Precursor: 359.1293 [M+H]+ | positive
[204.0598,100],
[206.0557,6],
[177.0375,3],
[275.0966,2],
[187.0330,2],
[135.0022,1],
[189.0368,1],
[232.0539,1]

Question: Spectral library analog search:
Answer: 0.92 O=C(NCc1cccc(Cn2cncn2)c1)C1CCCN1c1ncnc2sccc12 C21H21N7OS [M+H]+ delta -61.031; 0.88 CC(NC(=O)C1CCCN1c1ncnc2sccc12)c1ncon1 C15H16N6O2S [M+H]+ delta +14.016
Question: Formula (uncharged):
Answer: C16H18N6O2S
Question: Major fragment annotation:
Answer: 204.0598 C10H10N3S+
Question: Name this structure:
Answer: N-[1-(3-methyl-1,2,4-oxadiazol-5-yl)ethyl]-1-{thieno[2,3-d]pyrimidin-4-yl}pyrrolidine-2-carboxamide
Question: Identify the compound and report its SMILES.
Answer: Cc1noc(C(C)NC(=O)C2CCCN2c2ncnc3sccc23)n1
Question: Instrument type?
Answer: Bruker timsTOF Pro 2
Question: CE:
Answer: 40 eV
Question: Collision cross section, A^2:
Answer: 182.3
